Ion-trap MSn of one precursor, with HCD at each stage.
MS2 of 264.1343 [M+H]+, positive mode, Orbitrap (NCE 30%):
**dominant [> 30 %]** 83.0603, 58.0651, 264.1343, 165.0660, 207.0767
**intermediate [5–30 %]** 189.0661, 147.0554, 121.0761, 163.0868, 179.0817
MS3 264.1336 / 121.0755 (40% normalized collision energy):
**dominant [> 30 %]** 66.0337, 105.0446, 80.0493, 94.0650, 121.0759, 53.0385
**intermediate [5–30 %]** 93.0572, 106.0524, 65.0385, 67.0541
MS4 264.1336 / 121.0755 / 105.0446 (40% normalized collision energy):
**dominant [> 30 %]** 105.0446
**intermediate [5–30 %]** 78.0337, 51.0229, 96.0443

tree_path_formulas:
C13H18N3O3+, minus C6H9NO3 gives C7H9N2+, minus CH4 gives C6H5N2+
formula	C13H17N3O3
smiles	Cn1nccc1C1C(C(=O)O)CCC(=O)N1C1CC1
